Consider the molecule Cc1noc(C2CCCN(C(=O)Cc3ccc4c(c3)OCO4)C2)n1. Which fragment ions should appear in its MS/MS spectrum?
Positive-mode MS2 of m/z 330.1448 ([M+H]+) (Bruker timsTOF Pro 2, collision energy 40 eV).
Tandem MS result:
strong (>30%): 135.044 [C8H7O2+] 139.087 [C7H11N2O+] 168.114 [C8H14N3O+]
medium (5-30%): 84.081 [C5H10N+]
weak (<5%): 112.076 [C6H10NO+] 82.065 [C5H8N+] 77.039 [C6H5+] 125.071 [C6H9N2O+] 151.087 [C8H11N2O+]
CCS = 169.5
